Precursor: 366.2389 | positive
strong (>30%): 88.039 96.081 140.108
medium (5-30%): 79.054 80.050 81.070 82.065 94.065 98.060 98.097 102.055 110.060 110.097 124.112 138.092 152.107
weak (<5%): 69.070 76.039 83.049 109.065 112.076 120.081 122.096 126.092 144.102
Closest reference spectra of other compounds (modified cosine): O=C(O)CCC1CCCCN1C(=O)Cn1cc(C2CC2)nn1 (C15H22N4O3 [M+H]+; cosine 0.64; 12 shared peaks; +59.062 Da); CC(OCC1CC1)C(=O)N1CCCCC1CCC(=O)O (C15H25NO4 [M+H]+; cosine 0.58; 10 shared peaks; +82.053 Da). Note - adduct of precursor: [M+H]+. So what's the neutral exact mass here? 365.2315. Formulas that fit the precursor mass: C19H31N3O4 (+0.5 ppm), C12H28F5N7 (-2.8 ppm), C20H27N7 (-3.2 ppm); 26 CHNOPSFCl formulas within 10 ppm. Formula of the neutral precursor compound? C19H31N3O4. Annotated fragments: 140.108 C8H14NO+, 96.081 C6H10N+, 88.039 C3H6NO2+. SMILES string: COC(=O)NC(CC(C)C)C(=O)N1CCC2C(CCC(=O)N2C2CC2)C1. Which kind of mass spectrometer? Bruker timsTOF Pro 2. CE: 60 eV. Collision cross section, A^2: 182.7.
